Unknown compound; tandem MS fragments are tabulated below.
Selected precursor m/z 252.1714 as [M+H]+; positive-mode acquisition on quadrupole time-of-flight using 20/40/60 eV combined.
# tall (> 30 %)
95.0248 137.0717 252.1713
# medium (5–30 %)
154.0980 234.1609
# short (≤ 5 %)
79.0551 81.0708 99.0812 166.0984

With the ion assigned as [M+H]+, the free molecule has mass 252.1714 - 1.0073 = 251.1641.
Filtering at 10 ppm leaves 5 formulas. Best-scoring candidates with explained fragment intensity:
C13H21N3O2 +3.0 ppm, 100%
C11H26NO3P -3.6 ppm, 96%
C12H26ClNO2 -4.3 ppm, 86%
C8H22ClN7 +6.4 ppm, 86%
Most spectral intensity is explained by C13H21N3O2; it sits at +3.0 ppm with RDBE 5.
Explaining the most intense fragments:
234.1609 C13H20N3O+, loss of water (H2O)
154.0980 C7H12N3O+, loss of C6H10O
137.0717 C7H9N2O+, loss of C6H13NO
99.0812 C6H11O+, loss of C7H11N3O
95.0248 C4H3N2O+, loss of C9H19NO
Candidate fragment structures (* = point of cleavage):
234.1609 *CCCCC(*)CNC(=O)c1ccn(C(C)C)n1
154.0980 *NC(=O)c1ccn(C(C)C)n1
137.0717 *C(=O)c1ccn(C(C)C)n1
99.0812 *CC1CCCCO1
Assigned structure CC(C)n1ccc(C(=O)NCC2CCCCO2)n1; molecular formula C13H21N3O2.
